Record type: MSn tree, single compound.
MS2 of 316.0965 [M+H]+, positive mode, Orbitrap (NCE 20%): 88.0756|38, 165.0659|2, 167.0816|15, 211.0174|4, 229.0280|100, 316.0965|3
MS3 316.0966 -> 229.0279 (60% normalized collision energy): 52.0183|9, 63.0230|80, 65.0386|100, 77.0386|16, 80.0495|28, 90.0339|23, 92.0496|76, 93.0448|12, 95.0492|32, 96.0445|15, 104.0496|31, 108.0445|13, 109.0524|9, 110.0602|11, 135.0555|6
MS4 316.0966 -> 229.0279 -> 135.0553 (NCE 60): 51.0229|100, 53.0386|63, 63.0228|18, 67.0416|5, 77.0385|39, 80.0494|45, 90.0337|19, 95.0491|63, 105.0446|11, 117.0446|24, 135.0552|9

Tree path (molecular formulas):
C12H18N3O5S+ -(C4H9NO)-> C8H9N2O4S+ -(CH2O3S)-> C7H7N2O+
{"formula": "C12H17N3O5S", "smiles": "O=C(O)c1cccc(CCNS(=O)(=O)N2CCOCC2)n1"}
